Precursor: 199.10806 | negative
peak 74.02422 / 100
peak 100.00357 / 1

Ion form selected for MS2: [M-H]-. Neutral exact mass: 200.1161. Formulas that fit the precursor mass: C9H16N2O3 (-3.8 ppm). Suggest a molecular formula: C9H16N2O3. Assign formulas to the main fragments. 74.02422 C2H4NO2-. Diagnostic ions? 74.02422 = glycinate. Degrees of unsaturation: 3. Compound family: Organic acids and derivatives / Carboxylic acids and derivatives. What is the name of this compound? N-[(CYCLOHEXYLAMINO)CARBONYL]GLYCINE. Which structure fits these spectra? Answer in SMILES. O=C(O)CNC(=O)NC1CCCCC1. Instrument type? Orbitrap ID-X. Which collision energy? NCE 20%.
